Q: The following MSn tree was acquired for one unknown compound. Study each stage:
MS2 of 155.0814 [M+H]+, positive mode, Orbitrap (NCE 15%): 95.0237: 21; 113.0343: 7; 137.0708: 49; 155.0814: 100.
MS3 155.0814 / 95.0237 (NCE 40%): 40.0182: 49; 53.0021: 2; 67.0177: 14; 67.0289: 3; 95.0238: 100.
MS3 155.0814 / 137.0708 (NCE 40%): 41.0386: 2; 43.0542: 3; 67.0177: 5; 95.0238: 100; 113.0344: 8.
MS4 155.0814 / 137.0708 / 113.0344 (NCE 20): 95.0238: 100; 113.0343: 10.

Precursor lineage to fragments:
C7H11N2O2+, minus C3H8O gives C4H3N2O+
C7H11N2O2+, minus H2O gives C7H9N2O+
Question: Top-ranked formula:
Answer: C7H10N2O2
Question: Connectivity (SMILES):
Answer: CC(C)n1ccc(C(=O)O)n1
